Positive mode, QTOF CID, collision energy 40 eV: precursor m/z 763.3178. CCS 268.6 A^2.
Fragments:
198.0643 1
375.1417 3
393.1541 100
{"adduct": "[2M+Na]+", "formula": "C19H22N4O4", "precursor_ion": "C38H44N8NaO8+", "rdbe": "11", "smiles": "CNC(=O)Nc1cccc(NC(=O)C2CCCCN2C(=O)c2ccco2)c1"}
